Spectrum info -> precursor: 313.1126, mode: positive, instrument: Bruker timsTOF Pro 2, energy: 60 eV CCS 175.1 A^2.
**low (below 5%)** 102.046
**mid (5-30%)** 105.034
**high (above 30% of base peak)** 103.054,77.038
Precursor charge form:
[M+H]+
Exact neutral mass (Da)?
312.1045
What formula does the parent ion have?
C16H17N4OS+
Dominant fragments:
77.038 C6H5+
Identify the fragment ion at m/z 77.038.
C6H5+
Identify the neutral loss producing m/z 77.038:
C10H12N4OS
Do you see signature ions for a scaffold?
77.038 = phenyl
Q: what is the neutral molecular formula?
C16H16N4OS
Calculate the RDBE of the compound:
11
What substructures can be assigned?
thioether, benzene ring
Assigned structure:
Cc1nnc(SCc2ncc(-c3ccccc3)o2)n1C1CC1
